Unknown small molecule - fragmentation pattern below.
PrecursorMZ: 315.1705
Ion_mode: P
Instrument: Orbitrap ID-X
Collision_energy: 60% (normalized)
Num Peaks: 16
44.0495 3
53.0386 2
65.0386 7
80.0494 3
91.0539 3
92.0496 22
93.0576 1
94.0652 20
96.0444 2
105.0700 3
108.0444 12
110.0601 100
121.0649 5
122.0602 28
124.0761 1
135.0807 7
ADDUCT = [M+H]+
NEUTRAL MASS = 314.1630
FRAGMENTS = 122.0602 C7H8NO+, 110.0601 C6H8NO+, 108.0444 C6H6NO+, 94.0652 C6H8N+, 92.0496 C6H6N+
DIAGNOSTIC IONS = 91.0539 = benzyl/tropylium
FORMULA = C18H22N2O3
NAME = 3-(3-METHOXYPHENYL)-N-[(2-METHOXYPYRIDIN-3-YL)METHYL]-N-METHYLPROPANAMIDE
SMILES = COc1cccc(CCC(=O)N(C)Cc2cccnc2OC)c1
